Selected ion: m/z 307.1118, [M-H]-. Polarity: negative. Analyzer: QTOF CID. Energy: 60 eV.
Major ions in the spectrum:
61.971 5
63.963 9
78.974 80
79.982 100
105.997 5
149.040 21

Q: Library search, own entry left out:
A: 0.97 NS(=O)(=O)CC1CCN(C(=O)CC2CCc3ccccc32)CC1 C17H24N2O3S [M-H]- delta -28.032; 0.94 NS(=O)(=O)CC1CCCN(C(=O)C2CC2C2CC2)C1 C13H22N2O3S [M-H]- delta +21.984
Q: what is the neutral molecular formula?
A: C15H20N2O3S
Q: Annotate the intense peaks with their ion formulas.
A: 105.997 C2H4NO2S-; 79.982 H2NO2S-; 78.974 HNO2S-; 63.963 O2S-; 61.971 NOS-
Q: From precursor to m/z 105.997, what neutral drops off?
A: C13H15NO
Q: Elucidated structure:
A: C1CCc2ccc(CC(=O)N3CCC(S(N)(=O)=O)C3)cc21
